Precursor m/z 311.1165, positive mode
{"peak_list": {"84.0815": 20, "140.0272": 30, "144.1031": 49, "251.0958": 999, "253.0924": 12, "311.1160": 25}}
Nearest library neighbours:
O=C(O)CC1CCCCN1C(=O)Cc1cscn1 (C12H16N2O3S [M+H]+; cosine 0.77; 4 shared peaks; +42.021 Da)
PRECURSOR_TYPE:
[M+H]+
What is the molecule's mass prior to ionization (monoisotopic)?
310.1084
So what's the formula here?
C15H19ClN2O3
Can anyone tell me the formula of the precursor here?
C15H20ClN2O3+
Resolved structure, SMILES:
CCC(NC1CCN(c2ccccc2Cl)C1=O)C(=O)OC
MS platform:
Bruker timsTOF Pro 2
Energy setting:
20 eV
Collision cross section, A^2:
169.3
